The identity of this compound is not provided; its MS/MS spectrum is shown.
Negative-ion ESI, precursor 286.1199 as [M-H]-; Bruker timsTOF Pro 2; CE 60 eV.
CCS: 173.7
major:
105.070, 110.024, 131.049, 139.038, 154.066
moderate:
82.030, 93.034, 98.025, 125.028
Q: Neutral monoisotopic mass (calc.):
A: 287.1270
Q: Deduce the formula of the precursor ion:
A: C15H16N3O3-
Q: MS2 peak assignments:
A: 131.049 C9H7O-, 110.024 C5H4NO2-, 105.070 C8H9-
Q: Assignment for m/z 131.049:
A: C9H7O-
Q: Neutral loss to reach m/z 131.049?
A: C6H9N3O2
Q: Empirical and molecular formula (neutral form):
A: C15H17N3O3
Q: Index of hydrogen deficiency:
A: 9
Q: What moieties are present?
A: ester; amide; methoxy; benzene ring; pyrazole
Q: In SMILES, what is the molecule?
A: COC(=O)c1cc(NC(=O)Cc2ccccc2C)n(C)n1
